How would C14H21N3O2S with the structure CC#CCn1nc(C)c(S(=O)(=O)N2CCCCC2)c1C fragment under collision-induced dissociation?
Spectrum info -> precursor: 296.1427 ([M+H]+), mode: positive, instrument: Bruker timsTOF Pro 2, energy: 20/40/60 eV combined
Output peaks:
strong (>30%): 296.1437
medium (5-30%): 159.0229 84.0810 244.1121 86.0967 148.0432
weak (<5%): 147.0921 136.1124 133.0762 149.1072 109.0764
CCS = 170.3
